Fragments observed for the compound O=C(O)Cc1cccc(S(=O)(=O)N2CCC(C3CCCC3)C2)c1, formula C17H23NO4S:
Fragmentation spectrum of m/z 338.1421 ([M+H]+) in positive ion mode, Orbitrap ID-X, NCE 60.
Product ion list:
mz: [79.0539,107.0489,138.1275,71.0727,81.0696,67.0540,70.0649,82.0649,89.0383,95.0488,135.0438]
RelativeIntensity: [999,402,316,259,252,247,217,151,148,112,111]
ann: ["C6H7+","C7H7O+","C9H16N+","C4H9N+","C6H9+","C5H7+","C4H8N+","C5H8N+","C7H5+",null,"C8H7O2+"]
